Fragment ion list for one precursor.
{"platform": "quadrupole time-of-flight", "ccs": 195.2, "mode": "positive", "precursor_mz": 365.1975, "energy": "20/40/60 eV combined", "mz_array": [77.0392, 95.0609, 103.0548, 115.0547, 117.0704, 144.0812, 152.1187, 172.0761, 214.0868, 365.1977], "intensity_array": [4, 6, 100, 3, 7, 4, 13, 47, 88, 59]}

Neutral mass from [M+H]+: 365.1975 - 1.0073 = 364.1902 Da.
Mass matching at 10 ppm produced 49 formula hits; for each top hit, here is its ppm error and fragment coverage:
C21H24N4O2 +0.8 ppm, 100%
C18H25FN4O3 -2.3 ppm, 100%
C16H25ClN8 +3.2 ppm, 100%
C14H21FN10O +5.1 ppm, 100%
While C21H24N4O2 and C16H25ClN8 explain an equal share of the peaks, the assignment goes to C21H24N4O2 (+0.8 ppm, RDBE 12).
Subformula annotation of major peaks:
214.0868 C13H12NO2+, loss of C8H13N3
172.0761 C11H10NO+, loss of C10H15N3O
152.1187 C8H14N3+, loss of C13H11NO2
144.0812 C10H10N+, loss of C11H15N3O2
95.0609 C5H7N2+, loss of C16H18N2O2
77.0392 C6H5+, loss of C15H20N4O2; phenyl
Fragment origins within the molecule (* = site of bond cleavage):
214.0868 *C(=O)CCc1nc(C)c(-c2ccccc2)o1
172.0761 *Cc1nc(C)c(-c2ccccc2)o1
152.1187 *Nc1cc(CN(C)C)ccn1
95.0609 *Nc1cc(*)ccn1
This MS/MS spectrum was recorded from Cc1nc(CCC(=O)Nc2cc(CN(C)C)ccn2)oc1-c1ccccc1, which has the formula C21H24N4O2.
